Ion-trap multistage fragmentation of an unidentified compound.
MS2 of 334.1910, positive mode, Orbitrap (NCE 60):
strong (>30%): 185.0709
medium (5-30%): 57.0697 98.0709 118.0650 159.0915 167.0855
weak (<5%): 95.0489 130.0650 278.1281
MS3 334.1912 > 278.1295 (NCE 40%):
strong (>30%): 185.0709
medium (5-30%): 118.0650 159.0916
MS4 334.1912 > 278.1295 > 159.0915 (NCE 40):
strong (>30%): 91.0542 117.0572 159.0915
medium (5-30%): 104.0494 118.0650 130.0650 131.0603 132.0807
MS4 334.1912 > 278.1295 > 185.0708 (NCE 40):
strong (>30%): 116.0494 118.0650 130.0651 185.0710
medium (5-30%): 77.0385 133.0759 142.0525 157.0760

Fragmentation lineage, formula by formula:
C21H24N3O+ -(C4H8)-> C17H16N3O+ -(C7H5NO)-> C10H11N2+
C21H24N3O+ -(C4H8)-> C17H16N3O+ -(C6H7N)-> C11H9N2O+
Adduct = [M+H]+
Formula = C21H23N3O
Name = N-(4-tert-butylphenyl)-5-methyl-1-phenylpyrazole-4-carboxamide
Smiles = Cc1c(C(=O)Nc2ccc(C(C)(C)C)cc2)cnn1-c1ccccc1
